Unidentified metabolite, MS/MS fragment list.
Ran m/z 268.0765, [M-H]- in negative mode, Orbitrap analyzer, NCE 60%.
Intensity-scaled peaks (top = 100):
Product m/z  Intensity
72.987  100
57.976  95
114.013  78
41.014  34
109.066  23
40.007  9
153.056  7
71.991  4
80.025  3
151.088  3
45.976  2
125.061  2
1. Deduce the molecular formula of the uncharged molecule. C11H15N3O3S
2. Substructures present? carboxylic acid; amide
3. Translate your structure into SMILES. Cc1nnc(NC(=O)C2CCCCC2C(=O)O)s1
4. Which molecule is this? 2-[(5-methyl-1,3,4-thiadiazol-2-yl)carbamoyl]cyclohexane-1-carboxylic Acid
